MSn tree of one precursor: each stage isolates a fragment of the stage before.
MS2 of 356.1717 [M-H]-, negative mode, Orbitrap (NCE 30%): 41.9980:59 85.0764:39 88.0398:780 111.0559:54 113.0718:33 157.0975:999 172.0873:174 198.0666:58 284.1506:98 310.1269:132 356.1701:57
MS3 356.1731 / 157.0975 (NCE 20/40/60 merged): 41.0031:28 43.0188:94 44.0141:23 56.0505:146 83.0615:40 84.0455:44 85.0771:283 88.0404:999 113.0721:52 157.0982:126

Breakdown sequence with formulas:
C18H22N5O3-, minus C11H9N3O gives C7H13N2O2-
So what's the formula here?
C18H23N5O3
Enter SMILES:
Cc1ccn(-c2ccccc2NC(=O)N2CCN(C(=O)C(C)O)CC2)n1
